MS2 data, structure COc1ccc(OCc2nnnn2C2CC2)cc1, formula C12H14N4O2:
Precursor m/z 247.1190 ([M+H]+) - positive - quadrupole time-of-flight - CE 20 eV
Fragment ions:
m/z	rel_int [%]	label
107.049	5	C7H7O+
109.029	6	C6H5O2+
109.065	12	C7H9O+
123.045	5	C7H7O2+
124.052	100	C5H6N3O+
136.076	4
137.060	80	C8H9O2+
161.061	10
164.070	2
204.104	7
247.121	7	C12H15N4O2+
CCS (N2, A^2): 157.0
